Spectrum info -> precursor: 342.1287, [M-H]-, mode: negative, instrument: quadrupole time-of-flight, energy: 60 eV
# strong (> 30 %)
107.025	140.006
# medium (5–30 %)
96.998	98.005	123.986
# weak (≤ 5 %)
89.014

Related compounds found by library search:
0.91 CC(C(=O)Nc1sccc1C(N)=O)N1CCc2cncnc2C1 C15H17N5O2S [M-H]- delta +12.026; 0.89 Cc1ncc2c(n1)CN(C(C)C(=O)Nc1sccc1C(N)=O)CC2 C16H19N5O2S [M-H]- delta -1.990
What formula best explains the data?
C18H21N3O2S
PRECURSOR_FORMULA:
C18H20N3O2S-
Fragmentation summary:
140.006 C5H4N2OS-, 123.986 C5H2NOS-, 96.998 C4H3NS-
Proposed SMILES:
NC(=O)c1ccsc1NC(=O)CN1CCCC1Cc1ccccc1
